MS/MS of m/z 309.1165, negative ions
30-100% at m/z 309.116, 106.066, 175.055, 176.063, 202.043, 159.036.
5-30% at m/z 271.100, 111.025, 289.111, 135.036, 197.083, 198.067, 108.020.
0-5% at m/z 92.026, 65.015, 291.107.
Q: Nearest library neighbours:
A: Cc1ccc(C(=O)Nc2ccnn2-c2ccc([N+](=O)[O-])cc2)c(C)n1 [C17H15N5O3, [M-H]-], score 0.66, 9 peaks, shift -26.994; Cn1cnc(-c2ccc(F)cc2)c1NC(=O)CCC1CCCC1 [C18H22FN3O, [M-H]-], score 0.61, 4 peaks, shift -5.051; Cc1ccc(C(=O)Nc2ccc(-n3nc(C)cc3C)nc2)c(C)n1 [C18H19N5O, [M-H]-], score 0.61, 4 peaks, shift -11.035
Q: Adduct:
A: [M-H]-
Q: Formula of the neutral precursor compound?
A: C17H15FN4O
Q: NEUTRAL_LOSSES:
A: FH (hydrogen fluoride) to 289.111
Q: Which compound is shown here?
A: N-[1-(3-fluorophenyl)-1H-pyrazol-5-yl]-2,6-dimethylpyridine-3-carboxamide
Q: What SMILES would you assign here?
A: Cc1ccc(C(=O)Nc2ccnn2-c2cccc(F)c2)c(C)n1
Q: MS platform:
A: Bruker timsTOF Pro 2
Q: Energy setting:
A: 40 eV
Q: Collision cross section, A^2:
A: 173.5
